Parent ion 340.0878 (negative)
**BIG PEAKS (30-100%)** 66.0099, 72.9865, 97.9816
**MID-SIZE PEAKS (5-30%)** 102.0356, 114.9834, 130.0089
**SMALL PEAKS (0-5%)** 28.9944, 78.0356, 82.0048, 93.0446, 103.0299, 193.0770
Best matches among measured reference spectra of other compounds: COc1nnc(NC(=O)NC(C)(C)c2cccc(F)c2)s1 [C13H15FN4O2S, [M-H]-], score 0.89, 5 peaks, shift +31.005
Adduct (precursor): [M-H]-
Mass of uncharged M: 341.0946
What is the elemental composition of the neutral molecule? C16H15N5O2S
Calculated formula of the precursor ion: C16H14N5O2S-
Assign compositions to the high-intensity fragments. 130.0089 C3H4N3OS-, 97.9816 C2N3S-, 72.9865 CHN2S-
Compound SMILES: COc1nnc(NC(=O)NC(c2ccccc2)c2ccncc2)s1
Annotated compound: 3-(5-methoxy-1,3,4-thiadiazol-2-yl)-1-[phenyl(pyridin-4-yl)methyl]urea
Instrument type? Bruker timsTOF Pro 2
Collision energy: 60 eV
Collision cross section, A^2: 187.5
